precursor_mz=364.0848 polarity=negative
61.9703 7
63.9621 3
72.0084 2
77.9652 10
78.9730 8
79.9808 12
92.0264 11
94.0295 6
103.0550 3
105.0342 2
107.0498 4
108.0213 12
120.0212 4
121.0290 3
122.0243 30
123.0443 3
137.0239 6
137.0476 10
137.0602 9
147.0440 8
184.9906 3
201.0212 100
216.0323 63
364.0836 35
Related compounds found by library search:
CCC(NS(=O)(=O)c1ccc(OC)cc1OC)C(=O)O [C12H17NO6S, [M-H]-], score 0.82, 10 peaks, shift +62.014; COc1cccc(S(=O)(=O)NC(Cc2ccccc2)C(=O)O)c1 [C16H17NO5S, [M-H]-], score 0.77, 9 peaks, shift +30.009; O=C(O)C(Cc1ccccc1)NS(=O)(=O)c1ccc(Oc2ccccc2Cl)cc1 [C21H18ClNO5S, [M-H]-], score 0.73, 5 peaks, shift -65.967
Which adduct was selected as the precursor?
[M-H]-
Neutral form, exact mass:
365.0933
Give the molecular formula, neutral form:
C17H19NO6S
Fragment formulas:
216.0323 C8H10NO4S-, 201.0212 C8H9O4S-, 147.0440 C9H7O2-, 137.0602 C8H9O2-, 92.0264 C6H4O-, 79.9808 H2NO2S-, 78.9730 HNO2S-, 77.9652 NO2S-
Assign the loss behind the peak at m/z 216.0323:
C9H8O2
Annotation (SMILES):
COc1ccc(OC)c(S(=O)(=O)NC(Cc2ccccc2)C(=O)O)c1
MS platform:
Orbitrap ID-X, MSn scans merged into one pseudo-MS2
CE:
NCE 20/30/40/60 merged
